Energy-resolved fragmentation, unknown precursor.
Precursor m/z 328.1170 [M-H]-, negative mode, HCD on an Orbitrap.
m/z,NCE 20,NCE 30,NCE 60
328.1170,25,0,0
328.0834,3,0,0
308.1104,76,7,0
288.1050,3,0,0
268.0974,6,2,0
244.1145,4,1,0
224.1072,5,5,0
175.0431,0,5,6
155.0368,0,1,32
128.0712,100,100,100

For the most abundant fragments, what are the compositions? 308.1104 C16H16F2NO3-. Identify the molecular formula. C16H18F3NO3. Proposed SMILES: c1ccc(C(CC(=O)N2CCCC(C(=O)O)C2)C(F)(F)F)cc1.
